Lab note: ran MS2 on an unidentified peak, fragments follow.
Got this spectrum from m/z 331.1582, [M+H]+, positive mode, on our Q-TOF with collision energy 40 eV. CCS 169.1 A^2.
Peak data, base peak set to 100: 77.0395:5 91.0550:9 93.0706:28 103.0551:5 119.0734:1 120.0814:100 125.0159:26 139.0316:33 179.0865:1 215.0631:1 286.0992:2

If [M+H]+ is correct, the neutral compound is 331.1582 - 1.0073 = 330.1509 Da.
Mass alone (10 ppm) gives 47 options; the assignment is C19H23ClN2O, error +3.1 ppm, RDBE 9.
So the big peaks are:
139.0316 C8H8Cl+, loss of C11H16N2O
125.0159 C7H6Cl+, loss of C12H18N2O; chlorobenzyl
120.0814 C8H10N+, loss of C11H14ClNO
103.0551 C8H7+, loss of C11H17ClN2O
93.0706 C7H9+, loss of C12H15ClN2O
91.0550 C7H7+, loss of C12H17ClN2O; benzyl/tropylium
77.0395 C6H5+, loss of C13H19ClN2O; phenyl
Observed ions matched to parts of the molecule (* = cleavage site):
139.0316 *CCc1ccc(Cl)cc1
125.0159 *Cc1ccc(Cl)cc1
The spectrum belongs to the C19H23ClN2O compound CN(C)Cc1ccc(CNC(=O)CCc2ccc(Cl)cc2)cc1.
